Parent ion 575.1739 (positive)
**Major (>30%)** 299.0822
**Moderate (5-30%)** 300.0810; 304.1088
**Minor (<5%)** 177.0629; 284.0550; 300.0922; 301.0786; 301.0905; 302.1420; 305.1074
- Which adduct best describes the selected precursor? [2M+Na]+
- State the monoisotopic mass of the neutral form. 276.0910
- State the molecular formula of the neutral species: C14H13FN2O3
- Canonical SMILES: Cc1ccoc1C(=O)NC(C(N)=O)c1ccc(F)cc1
- Instrument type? Bruker timsTOF Pro 2
- Which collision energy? 40 eV
- CCS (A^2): 238.3
